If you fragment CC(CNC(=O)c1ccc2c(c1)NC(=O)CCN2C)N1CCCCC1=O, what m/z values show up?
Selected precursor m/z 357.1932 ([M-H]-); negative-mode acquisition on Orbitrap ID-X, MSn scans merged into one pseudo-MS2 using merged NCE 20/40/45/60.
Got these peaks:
peak_mz | 41.9984 | 68.0505 | 98.0609 | 117.0458 | 132.0329 | 147.0563 | 155.0614 | 157.0770 | 175.0874 | 258.1245 | 315.1461 | 357.1936
Relative intensity | 0.207 | 0.130 | 0.943 | 0.224 | 0.330 | 0.220 | 0.183 | 0.139 | 0.993 | 0.247 | 0.297 | 1.000
